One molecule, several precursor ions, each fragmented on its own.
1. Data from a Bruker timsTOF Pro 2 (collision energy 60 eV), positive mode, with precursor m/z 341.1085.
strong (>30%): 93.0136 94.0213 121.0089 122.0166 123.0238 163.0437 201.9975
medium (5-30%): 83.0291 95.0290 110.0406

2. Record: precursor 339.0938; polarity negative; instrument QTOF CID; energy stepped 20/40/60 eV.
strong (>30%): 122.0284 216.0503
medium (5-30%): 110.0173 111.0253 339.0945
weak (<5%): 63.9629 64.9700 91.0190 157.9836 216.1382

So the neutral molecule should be 340.1012 from 341.1085 as [M+H]+, 340.1011 from 339.0938 as [M-H]-.
Formula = C14H17FN4O3S
Fragments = from the [M-H]- precursor, 216.0503 C9H11FNO2S-, 122.0284 C3H8NO2S-, 64.9700 HO2S-, 63.9629 O2S-
Smiles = CC(C)NS(=O)(=O)c1ccc(F)c(C(=O)Nc2cnn(C)c2)c1
